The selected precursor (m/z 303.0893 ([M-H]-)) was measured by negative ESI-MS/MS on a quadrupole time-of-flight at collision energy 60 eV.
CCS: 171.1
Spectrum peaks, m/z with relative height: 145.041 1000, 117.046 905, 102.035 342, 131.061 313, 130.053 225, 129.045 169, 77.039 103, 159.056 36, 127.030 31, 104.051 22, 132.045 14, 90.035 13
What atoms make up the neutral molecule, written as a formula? C17H12N4O2
2D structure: N#Cc1ccc(NC(=O)Cn2c(=O)cnc3ccccc32)cc1
